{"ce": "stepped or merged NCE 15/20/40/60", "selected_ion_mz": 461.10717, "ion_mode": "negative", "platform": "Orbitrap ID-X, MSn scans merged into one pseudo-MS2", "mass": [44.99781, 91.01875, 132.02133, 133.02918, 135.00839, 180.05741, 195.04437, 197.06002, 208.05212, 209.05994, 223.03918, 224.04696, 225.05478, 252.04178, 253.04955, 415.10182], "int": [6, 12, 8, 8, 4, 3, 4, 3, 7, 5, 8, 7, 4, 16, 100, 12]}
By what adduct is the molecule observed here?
[M+HCOO]-
Precursor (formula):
C22H21O11-
How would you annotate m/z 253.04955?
C15H9O4-
Losses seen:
CH2O2 (formic acid from the adduct) to 415.10182
Which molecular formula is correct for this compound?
C21H20O9
Into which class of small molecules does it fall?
Phenylpropanoids and polyketides > Isoflavonoids > Isoflavonoid O-glycosides
Putative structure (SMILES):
O=c1c(-c2ccc(O)cc2)coc2cc(OC3OC(CO)C(O)C(O)C3O)ccc12
Library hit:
Daidzin
